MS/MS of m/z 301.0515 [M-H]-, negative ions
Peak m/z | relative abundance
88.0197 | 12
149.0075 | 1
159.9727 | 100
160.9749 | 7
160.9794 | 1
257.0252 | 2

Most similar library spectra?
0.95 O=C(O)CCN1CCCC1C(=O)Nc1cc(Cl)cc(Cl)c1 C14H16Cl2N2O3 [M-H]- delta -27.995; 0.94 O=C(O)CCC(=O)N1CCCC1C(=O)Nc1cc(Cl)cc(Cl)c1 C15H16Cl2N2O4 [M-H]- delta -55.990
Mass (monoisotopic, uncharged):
302.0589
Which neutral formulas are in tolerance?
C13H16Cl2N2O2 (-0.4 ppm), C10H19ClO6S (-1.0 ppm), C9H16F2N2O3S2 (+5.7 ppm), C8H12F2N2O8 (+8.6 ppm); 64 CHNOPSFCl formulas within 10 ppm
Molecular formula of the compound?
C13H16Cl2N2O2
Which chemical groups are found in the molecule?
amide; alcohol; tertiary amine; benzene ring; pyrrolidine; aryl chloride
Annotated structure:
O=C(Nc1cc(Cl)cc(Cl)c1)C1CCCN1CCO
Instrument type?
Bruker timsTOF Pro 2
Collision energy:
60 eV
Collision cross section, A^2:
168.9
